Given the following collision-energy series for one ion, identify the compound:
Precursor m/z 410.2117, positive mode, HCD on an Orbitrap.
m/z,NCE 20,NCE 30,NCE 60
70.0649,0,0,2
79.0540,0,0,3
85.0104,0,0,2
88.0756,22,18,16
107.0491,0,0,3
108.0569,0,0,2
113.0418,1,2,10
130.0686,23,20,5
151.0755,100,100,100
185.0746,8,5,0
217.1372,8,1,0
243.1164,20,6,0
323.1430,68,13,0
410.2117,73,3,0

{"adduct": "[M+H]+", "fragments": "323.1430 C16H23N2O3S+; 243.1164 C11H19N2O2S+; 151.0755 C9H11O2+; 130.0686 C6H12NS+; 113.0418 C6H9S+; 88.0756 C4H10NO+", "formula": "C20H31N3O4S", "smiles": "COc1ccc(CNC(=O)NCC2(N3CCOCC3)CCSCC2)cc1OC"}
